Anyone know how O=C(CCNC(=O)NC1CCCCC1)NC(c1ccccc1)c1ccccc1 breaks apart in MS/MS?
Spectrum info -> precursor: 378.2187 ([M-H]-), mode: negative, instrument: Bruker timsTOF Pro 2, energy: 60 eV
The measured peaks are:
77.041(34)
102.036(100)
118.039(7)
146.061(14)
208.077(21)
224.108(33)
224.118(8)
236.111(14)
Collision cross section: 199.0
